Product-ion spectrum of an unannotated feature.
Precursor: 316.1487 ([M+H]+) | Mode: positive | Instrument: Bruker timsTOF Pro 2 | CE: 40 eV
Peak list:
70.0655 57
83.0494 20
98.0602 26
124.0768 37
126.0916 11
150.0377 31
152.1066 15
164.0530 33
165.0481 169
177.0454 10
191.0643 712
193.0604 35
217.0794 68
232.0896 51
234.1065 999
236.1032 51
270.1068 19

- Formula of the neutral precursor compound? C17H21N3OS
- Proper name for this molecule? 2-(4-cyclobutanecarbonylpiperazin-1-yl)-7-methyl-1,3-benzothiazole
- Structural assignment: Cc1cccc2nc(N3CCN(C(=O)C4CCC4)CC3)sc12
